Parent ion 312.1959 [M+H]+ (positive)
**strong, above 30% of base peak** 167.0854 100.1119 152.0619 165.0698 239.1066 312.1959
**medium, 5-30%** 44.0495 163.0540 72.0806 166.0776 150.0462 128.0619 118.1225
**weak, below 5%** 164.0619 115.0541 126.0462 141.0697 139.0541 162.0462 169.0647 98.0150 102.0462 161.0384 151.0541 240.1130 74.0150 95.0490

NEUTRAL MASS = 311.1885
CANDIDATE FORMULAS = C20H25NO2 (+0.3 ppm), C10H23F2N7O2 (+1.6 ppm), C15H28F3NS (-2.7 ppm), C14H31Cl2N3 (-2.8 ppm), C17H26FNO3 (-3.4 ppm); 11 CHNOPSFCl formulas within 5 ppm
FORMULA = C20H25NO2
CLASS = Benzenoids > Benzene and substituted derivatives > Diphenylmethanes
SMILES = CCN(CC)CCOC(=O)C(c1ccccc1)c1ccccc1
NAME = adiphenine
INSTRUMENT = Orbitrap ID-X, MSn scans merged into one pseudo-MS2
COLLISION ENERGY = NCE 20/30/40/60 merged
